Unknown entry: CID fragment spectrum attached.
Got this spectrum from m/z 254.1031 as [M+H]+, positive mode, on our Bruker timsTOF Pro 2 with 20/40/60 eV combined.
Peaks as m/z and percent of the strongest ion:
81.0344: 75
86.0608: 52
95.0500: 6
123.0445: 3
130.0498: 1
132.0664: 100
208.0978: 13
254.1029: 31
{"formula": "C12H15NO5", "smiles": "O=C(O)C1CN(C(=O)CCc2ccco2)CCO1"}
